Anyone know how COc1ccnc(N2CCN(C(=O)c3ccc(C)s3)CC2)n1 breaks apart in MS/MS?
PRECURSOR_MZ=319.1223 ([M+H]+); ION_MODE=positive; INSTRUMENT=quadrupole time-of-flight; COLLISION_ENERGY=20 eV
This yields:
125.0065 / 100 (C6H5OS+) | 193.1090 / 3 (C9H13N4O+) | 221.1041 / 6 (C10H13N4O2+) | 319.1230 / 87 (C15H19N4O2S+)
Ion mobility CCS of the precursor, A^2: 167.1
